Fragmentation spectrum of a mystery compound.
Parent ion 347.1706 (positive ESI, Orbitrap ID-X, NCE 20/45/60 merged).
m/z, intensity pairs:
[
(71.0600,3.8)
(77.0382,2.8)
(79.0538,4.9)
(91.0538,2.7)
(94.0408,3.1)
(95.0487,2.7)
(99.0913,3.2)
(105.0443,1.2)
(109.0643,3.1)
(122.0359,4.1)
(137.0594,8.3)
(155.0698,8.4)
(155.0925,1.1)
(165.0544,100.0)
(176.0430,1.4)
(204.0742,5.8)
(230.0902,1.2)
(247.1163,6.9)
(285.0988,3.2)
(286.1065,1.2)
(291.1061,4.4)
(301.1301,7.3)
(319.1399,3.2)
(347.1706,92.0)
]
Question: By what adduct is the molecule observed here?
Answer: [M+H]+
Question: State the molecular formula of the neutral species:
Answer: C17H22N4O4
Question: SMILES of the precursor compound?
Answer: CCOc1ncc(NC(=O)c2ccc(OC)c(OC)c2)c(N(C)C)n1
